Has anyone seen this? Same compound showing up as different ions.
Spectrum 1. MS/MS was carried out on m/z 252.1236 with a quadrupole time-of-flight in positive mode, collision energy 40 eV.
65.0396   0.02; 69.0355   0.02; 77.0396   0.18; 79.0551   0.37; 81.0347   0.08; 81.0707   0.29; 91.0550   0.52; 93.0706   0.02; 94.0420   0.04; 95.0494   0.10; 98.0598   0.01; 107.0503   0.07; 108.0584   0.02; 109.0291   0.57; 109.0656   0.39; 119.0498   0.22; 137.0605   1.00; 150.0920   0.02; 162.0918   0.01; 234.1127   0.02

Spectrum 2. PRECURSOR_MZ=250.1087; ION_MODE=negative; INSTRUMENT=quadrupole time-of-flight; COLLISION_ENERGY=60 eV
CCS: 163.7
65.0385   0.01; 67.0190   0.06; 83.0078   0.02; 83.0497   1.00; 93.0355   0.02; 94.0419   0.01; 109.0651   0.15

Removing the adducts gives 251.1163 from 252.1236 as [M+H]+, 251.1160 from 250.1087 as [M-H]-.
Chemical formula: C13H17NO4. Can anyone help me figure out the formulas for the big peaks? from the [M+H]+ precursor, 137.0605 C8H9O2+; 109.0656 C7H9O+; 109.0291 C6H5O2+; 91.0550 C7H7+; 79.0551 C6H7+. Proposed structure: CC(C)c1ccoc1C(=O)NC1CC(C(=O)O)C1.
